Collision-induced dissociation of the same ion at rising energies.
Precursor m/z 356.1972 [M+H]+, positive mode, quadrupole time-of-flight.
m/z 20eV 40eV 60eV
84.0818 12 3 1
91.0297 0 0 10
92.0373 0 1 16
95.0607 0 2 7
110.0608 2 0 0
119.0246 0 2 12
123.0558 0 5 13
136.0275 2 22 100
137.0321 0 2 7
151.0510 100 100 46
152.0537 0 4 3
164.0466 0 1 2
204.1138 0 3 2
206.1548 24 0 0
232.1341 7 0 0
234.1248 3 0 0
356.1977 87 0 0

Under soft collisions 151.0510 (C7H7N2O2+) leads; under hard collisions 136.0275 (C6H4N2O2+) leads.
FORMULA	C20H25N3O3
SMILES	COc1ncccc1NC(=O)N1CCC(Oc2c(C)cccc2C)CC1
NAME	4-(2,6-dimethylphenoxy)-N-(2-methoxypyridin-3-yl)piperidine-1-carboxamide
